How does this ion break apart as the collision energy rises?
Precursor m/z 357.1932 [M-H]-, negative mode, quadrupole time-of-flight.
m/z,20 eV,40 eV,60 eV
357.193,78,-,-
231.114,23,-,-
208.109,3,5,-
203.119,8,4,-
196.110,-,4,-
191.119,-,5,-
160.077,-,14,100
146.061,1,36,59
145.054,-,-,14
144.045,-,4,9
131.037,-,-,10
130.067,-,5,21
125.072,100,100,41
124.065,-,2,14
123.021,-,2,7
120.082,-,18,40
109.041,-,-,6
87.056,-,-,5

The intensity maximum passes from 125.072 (C6H9N2O-) at low energy to 160.077 (C10H10NO-) at high energy.
Note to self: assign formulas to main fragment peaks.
231.114 C13H15N2O2-; 160.077 C10H10NO-; 146.061 C9H8NO-; 130.067 C9H8N-; 125.072 C6H9N2O-; 124.065 C6H8N2O-; 120.082 C8H10N-
What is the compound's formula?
C19H26N4O3
SMILES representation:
O=C(CN(C)CC(=O)Nc1cc(C(C)C)no1)Nc1ccccc1CC
